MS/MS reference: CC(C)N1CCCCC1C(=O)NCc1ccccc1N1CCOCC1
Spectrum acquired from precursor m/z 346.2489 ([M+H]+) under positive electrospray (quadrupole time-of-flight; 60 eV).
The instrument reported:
{"masses": [84.0819, 91.0553, 117.0582, 118.0661, 120.0816, 126.1288, 130.0660, 131.0738, 132.0818, 133.0894, 146.0973, 148.1130, 176.1077], "heights": [998, 106, 68, 295, 141, 1000, 54, 103, 64, 38, 166, 187, 146]}
Collision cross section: 185.5
